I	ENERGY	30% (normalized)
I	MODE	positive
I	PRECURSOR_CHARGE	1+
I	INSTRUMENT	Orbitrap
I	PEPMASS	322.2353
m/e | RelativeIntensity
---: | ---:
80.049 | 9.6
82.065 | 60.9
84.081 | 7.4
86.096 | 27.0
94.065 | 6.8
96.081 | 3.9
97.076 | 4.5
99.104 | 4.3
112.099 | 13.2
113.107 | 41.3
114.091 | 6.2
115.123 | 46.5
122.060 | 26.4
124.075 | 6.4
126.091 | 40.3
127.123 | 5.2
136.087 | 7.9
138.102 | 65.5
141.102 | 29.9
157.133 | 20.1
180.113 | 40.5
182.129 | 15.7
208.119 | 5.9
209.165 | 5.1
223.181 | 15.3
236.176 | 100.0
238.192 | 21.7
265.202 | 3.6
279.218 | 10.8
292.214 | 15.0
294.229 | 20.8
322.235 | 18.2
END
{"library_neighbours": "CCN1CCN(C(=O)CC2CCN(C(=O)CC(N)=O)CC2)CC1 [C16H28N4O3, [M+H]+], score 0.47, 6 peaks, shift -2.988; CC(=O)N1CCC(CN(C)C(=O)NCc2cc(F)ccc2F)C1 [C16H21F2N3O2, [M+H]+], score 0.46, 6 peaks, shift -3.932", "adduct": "[M+H]+", "neutral_mass": "321.2277", "formula": "C15H27N7O", "smiles": "CCN1CCN(C(=O)CC2CCN(c3nnnn3C)CC2)CC1", "name": "1-(4-ethylpiperazin-1-yl)-2-[1-(1-methyl-1H-1,2,3,4-tetrazol-5-yl)piperidin-4-yl]ethan-1-one"}
